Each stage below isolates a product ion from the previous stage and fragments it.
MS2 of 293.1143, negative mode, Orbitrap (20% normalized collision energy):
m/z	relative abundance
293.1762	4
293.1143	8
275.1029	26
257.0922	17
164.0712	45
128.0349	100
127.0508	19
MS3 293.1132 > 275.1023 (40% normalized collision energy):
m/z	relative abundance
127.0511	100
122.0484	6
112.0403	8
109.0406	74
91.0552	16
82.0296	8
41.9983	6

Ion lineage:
C14H17N2O5- -(H2O)-> C14H15N2O4-
1. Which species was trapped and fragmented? [M-H]-
2. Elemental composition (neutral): C14H18N2O5
3. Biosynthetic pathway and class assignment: Amino acids and Peptides > Small peptides > Dipeptides
4. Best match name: H-gamma-glu-phe-oh
5. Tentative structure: c1cccc(CC(NC(=O)CCC(N)C(=O)O)C(=O)O)c1
6. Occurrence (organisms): Allium sativum, Allium cepa
